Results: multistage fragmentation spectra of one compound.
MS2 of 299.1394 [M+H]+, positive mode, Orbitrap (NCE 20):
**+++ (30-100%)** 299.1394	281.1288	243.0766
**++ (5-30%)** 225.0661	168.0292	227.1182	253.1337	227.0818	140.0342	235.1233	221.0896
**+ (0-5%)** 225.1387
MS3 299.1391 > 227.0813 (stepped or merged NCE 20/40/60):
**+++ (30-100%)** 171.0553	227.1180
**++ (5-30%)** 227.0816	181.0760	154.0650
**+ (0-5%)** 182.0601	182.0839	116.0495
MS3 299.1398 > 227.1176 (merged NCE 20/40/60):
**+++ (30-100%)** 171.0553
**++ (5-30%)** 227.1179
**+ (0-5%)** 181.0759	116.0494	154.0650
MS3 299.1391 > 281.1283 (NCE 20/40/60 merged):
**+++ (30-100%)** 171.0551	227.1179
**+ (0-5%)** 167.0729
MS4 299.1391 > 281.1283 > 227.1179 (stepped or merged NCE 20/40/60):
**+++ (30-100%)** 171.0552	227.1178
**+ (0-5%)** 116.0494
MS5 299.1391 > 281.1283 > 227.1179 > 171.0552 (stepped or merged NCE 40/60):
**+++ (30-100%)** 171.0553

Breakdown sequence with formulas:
C17H19N2O3+ -(C4H8O)-> C13H11N2O2+
C17H19N2O3+ -(C3H4O2)-> C14H15N2O+
C17H19N2O3+ -(H2O)-> C17H17N2O2+ -(C3H2O)-> C14H15N2O+ -(C4H8)-> C10H7N2O+
Q: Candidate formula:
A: C17H18N2O3
Q: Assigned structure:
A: CCCCN(C(=O)c1cccc(C(=O)O)n1)c1ccccc1
